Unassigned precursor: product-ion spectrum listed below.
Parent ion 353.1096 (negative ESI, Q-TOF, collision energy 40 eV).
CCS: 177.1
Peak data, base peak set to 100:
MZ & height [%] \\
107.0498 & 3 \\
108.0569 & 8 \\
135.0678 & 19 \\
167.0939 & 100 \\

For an [M-H]- ion, the uncharged species has mass 353.1096 + 1.0073 = 354.1169 Da.
Considering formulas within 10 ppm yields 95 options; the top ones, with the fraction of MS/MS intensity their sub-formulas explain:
C14H26O6S2 -0.6 ppm, 100%
C13H22O11 +1.9 ppm, 100%
C15H19FN4O3S +1.9 ppm, 100%
C15H19FN4O3S and C13H22O11 tie on the fragments. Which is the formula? C15H19FN4O3S (+1.9 ppm, RDBE 8).
Which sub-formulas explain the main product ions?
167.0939 C7H11N4O-, loss of C8H7FO2S
135.0678 C6H7N4-, loss of C9H11FO3S
108.0569 C5H6N3-, loss of C10H12FNO3S
Final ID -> COC1CN(S(=O)(=O)Cc2ccc(C)cc2F)CC1c1c[nH]nn1 | C15H19FN4O3S
